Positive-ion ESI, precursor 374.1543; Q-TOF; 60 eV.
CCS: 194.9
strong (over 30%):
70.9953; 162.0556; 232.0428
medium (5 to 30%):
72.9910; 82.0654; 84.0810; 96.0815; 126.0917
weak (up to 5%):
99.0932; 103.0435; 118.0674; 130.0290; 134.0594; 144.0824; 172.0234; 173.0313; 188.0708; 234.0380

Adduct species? [M+H]+. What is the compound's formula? C19H23N3O3S. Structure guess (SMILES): C1C(NC(C)=O)CCCN1Cc1csc(-c2ccc(C(=O)OC)cc2)n1.
